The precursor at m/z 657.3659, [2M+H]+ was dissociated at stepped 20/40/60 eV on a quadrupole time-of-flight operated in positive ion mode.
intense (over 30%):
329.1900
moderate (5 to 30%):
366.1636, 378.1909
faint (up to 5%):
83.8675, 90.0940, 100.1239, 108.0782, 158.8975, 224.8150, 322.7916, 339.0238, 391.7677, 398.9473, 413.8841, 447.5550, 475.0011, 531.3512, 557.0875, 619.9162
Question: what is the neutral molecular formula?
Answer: C19H24N2O3
Question: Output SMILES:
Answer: o1c(C(C)C)nc(C)c1C(=O)N1CCCc2cc(OC)ccc2C1
